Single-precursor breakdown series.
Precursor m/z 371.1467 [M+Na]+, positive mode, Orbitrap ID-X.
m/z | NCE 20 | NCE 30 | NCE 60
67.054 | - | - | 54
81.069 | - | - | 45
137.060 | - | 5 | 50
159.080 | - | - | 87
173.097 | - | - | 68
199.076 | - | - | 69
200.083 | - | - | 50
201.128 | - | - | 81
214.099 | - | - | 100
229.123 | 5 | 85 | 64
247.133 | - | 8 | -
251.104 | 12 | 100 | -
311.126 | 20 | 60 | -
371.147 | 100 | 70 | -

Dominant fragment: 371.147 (C19H24NaO6+) at low energy, 214.099 (C14H14O2+) at high energy.
Formula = C19H24O6
Class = Lipids and lipid-like molecules > Prenol lipids > Sesquiterpenoids
Smiles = CC(=O)OC1CCC(C)C2(C)C(OC(C)=O)c3c(C)coc3C(=O)C12
